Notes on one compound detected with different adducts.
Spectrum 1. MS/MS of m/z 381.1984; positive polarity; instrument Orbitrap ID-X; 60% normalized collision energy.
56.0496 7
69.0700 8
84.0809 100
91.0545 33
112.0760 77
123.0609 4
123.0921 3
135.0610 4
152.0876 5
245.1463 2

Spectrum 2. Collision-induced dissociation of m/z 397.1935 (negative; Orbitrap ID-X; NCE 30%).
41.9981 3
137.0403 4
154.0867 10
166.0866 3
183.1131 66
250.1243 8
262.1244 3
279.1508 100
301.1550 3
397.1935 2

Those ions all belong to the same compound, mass 398.2017 from 381.1984 as [M+H-H2O]+; 398.2008 from 397.1935 as [M-H]-.
Q: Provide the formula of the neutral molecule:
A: C23H27FN2O3
Q: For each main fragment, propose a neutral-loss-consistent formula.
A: from the [M+H-H2O]+ precursor, 112.0760 C6H10NO+, 91.0545 C7H7+, 84.0809 C5H10N+, 69.0700 C5H9+, 56.0496 C3H6N+
Q: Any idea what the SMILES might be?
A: CC(O)(CNC(=O)C1CCCN(C(=O)Cc2ccccc2)C1)c1ccc(F)cc1
